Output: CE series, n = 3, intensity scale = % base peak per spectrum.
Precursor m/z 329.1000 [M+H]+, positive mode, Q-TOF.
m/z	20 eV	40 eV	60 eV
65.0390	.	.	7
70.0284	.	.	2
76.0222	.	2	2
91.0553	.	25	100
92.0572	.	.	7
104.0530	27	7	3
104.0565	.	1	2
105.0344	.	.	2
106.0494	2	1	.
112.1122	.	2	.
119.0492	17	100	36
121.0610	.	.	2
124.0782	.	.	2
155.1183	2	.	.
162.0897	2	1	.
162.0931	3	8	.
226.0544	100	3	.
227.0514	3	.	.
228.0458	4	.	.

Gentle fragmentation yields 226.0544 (C10H12NO3S+) as the main ion, while stronger fragmentation makes 91.0553 (C7H7+) the main ion.
1. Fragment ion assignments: 226.0544 C10H12NO3S+, 119.0492 C8H7O+, 104.0530 C4H10NS+, 91.0553 C7H7+
2. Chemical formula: C14H20N2O3S2
3. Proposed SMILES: Cc1cccc(C(=O)NCCS(=O)(=O)N2CCSCC2)c1
